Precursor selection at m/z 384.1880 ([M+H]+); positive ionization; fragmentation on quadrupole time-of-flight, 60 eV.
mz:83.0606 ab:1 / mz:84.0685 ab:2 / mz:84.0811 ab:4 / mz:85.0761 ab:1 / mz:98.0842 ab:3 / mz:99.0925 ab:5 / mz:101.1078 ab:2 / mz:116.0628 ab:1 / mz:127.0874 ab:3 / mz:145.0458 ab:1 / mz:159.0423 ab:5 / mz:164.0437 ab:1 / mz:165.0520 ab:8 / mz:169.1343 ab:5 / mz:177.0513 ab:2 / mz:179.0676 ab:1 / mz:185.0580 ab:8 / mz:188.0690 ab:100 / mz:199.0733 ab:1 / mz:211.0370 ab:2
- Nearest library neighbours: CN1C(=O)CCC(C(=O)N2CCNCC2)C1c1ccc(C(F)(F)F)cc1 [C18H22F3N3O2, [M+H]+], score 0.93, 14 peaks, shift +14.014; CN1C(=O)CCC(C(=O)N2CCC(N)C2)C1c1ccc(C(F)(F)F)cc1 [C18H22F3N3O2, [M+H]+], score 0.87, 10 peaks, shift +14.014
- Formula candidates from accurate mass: C19H24F3N3O2 (-3.5 ppm), C21H28ClF2NO (-5.3 ppm), C16H30FNO6S (+7.7 ppm); 66 CHNOPSFCl formulas within 10 ppm
- What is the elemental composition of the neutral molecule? C19H24F3N3O2
- Main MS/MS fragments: 188.0690 C9H9F3N+, 185.0580 C10H8F3+, 159.0423 C8H6F3+
- Propose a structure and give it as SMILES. C1(=O)CCC(C(=O)N2CCNC(C)C2)C(c2ccc(C(F)(F)F)cc2)N1C
